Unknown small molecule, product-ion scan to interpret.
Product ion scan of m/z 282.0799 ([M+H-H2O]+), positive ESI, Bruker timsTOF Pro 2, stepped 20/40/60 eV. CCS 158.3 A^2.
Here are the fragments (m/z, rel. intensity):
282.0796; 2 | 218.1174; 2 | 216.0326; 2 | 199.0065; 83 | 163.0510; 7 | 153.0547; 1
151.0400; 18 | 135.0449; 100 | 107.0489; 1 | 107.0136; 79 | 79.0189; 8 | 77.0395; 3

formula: C13H17NO5S
smiles: C1CCC1(O)CNS(=O)(=O)c1ccc2c(c1)OCCO2
